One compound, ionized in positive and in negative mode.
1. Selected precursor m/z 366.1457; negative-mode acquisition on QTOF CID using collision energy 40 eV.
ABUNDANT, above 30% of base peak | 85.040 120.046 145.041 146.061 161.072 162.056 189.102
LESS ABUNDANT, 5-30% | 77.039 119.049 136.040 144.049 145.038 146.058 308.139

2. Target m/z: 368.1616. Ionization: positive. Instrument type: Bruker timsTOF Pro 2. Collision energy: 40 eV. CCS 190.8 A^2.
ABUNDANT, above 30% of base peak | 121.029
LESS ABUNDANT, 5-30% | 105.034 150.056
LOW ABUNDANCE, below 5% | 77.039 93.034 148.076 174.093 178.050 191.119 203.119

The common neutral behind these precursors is 367.1530 from 366.1457 as [M-H]-, 367.1543 from 368.1616 as [M+H]+.
1. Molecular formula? C20H21N3O4
2. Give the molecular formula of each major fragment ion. from the [M+H]+ precursor, 191.119 C11H15N2O+, 150.056 C8H8NO2+, 121.029 C7H5O2+, 105.034 C7H5O+
3. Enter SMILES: NC(=O)COc1ccccc1C(=O)N1CCN(C(=O)c2ccccc2)CC1
